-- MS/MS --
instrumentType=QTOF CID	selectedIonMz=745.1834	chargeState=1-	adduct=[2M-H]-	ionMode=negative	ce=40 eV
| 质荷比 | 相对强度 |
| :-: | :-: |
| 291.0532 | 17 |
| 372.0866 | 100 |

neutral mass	373.0950
formula	C22H15NO5
fragments	372.0866 C22H14NO5-
